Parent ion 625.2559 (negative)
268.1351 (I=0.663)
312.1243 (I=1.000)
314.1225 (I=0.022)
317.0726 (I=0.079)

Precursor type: [2M-H]-. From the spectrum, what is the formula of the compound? C18H19NO4. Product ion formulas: 312.1243 C18H18NO4-; 268.1351 C17H18NO2-. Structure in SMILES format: Cc1occc1C(=O)N1CCC(C(=O)O)(c2ccccc2)CC1. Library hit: 1-(2-methylfuran-3-carbonyl)-4-phenylpiperidine-4-carboxylic acid. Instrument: Bruker timsTOF Pro 2. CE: 20 eV. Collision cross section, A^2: 257.2.
